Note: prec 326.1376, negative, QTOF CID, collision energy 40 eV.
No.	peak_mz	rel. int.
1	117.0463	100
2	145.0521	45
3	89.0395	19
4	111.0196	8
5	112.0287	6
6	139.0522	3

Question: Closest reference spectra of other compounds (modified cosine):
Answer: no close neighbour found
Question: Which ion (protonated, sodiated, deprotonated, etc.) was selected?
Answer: [M-H]-
Question: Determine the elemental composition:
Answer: C15H17N7O2
Question: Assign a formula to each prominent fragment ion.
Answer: 145.0521 C7H5N4-
Question: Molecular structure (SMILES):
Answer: Cc1noc(C(C)NC(=O)C(C)n2nnc(-c3ccccc3)n2)n1
